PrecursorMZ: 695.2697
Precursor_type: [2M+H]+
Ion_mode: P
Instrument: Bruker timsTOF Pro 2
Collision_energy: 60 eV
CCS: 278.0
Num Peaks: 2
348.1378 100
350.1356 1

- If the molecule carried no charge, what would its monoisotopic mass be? 347.1304
- Which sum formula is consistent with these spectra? C17H21N3O3S
- What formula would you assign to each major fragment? 348.1378 C17H22N3O3S+
